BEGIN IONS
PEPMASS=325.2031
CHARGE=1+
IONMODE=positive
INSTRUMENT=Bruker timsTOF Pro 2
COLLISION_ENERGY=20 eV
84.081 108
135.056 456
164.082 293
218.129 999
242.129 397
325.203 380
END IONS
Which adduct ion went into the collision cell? [M+H]+. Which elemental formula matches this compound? C19H24N4O. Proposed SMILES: Cc1ccccc1NC1CCN(C(=O)c2cc(C3CC3)[nH]n2)CC1.
